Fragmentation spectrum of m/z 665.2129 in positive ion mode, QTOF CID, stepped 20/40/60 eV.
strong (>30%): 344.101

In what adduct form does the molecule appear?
[2M+Na]+
Mass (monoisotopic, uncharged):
321.1113
Molecular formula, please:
C18H15N3O3
Formula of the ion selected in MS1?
C36H30N6NaO6+
Index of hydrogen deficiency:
13
